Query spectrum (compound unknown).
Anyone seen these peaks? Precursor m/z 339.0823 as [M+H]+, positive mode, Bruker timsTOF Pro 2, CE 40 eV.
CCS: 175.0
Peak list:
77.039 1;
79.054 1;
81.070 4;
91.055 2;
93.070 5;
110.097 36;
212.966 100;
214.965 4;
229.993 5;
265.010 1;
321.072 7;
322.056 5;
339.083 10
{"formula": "C14H19BrN4O", "smiles": "O=C(NC12CCCC1CNC2)c1nn2c(c1Br)CCC2"}
